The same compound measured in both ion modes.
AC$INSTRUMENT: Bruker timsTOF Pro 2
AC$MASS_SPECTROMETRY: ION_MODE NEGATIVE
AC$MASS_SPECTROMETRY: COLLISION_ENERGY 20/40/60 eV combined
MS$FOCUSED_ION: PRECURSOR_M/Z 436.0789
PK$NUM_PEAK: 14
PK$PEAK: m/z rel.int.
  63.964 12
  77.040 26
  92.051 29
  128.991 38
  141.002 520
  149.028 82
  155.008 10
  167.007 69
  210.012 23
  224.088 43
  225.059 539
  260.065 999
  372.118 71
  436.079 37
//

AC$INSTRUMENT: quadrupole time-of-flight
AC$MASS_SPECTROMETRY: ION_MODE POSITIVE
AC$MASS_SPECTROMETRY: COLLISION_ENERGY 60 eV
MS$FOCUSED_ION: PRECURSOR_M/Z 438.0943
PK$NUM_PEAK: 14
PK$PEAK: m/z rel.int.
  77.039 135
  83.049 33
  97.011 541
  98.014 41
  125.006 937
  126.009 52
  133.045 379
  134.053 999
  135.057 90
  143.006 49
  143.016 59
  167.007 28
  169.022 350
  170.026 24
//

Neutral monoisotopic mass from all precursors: 437.0862 from 436.0789 as [M-H]-; 437.0870 from 438.0943 as [M+H]+.
1. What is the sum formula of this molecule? C21H21ClFNO4S
2. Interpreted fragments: from the [M-H]- precursor, 260.065 C15H12ClFN-; 225.059 C11H13O3S-; 167.007 C9H5ClF-; 149.028 C5H9O3S-; 141.002 C6H5O2S-
3. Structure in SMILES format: O=C(NC1CC1c1ccc(Cl)c(F)c1)C1(S(=O)(=O)c2ccccc2)CCOCC1
